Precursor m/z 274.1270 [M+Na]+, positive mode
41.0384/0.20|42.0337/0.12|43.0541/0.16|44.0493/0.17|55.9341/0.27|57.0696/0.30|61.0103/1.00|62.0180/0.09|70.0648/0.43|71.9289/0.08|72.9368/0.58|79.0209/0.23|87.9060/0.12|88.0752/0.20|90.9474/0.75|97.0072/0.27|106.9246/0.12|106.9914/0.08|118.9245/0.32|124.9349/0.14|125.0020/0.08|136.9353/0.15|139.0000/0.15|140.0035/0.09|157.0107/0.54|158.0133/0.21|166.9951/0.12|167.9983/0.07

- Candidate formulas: C11H25NOS2 (+0.1 ppm), C6H18ClN9 (+1.6 ppm), C11H17N5O2 (-1.8 ppm), C10H21NO6 (+3.6 ppm)
- What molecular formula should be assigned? C11H17N5O2
- Telltale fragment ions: 57.0696 = butyl cation
- Translate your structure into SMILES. CNC(=O)Cn1cnc(NC(=O)CCC2CC2)n1
- MS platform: Orbitrap ID-X
- CE: NCE 60%
